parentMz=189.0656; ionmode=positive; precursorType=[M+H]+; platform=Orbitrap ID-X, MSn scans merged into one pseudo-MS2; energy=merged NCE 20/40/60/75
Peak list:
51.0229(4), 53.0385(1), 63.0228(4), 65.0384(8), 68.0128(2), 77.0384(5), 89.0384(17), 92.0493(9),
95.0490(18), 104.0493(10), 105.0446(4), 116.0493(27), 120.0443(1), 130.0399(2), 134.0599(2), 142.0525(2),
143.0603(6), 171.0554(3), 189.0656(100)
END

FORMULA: C10H8N2O2
NEUTRAL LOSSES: CH2O2 (formic acid (or H2O + CO)) to 143.0603
SMILES: O=C(O)c1cn(-c2ccccc2)cn1
